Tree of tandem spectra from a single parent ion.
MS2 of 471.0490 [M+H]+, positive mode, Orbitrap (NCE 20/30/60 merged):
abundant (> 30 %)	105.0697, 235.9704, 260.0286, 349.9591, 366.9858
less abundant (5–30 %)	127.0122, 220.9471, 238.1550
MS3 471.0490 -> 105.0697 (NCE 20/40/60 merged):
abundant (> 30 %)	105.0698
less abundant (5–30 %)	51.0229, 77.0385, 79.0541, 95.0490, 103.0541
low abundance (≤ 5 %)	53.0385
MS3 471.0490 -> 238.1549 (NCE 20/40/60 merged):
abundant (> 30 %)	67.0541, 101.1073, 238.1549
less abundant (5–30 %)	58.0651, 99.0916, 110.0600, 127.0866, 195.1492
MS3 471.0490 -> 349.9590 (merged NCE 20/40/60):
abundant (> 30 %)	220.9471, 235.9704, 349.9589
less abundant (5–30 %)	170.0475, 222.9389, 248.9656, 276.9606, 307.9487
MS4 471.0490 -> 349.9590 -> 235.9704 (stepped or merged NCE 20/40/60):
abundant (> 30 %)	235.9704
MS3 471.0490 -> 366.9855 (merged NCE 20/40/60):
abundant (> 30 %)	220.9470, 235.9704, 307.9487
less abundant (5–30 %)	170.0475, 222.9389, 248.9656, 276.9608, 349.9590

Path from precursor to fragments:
C21H20BrN4O2S+ -(C13H11BrN4O2S)-> C8H9+
C21H20BrN4O2S+ -(C8H11N)-> C13H9BrN3O2S+
C21H20BrN4O2S+ -(C8H8)-> C13H12BrN4O2S+
Q: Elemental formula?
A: C21H19BrN4O2S
Q: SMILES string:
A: CC(NC(=O)CSc1nnc(-c2cc3cc(Br)ccc3o2)n1C)c1ccccc1
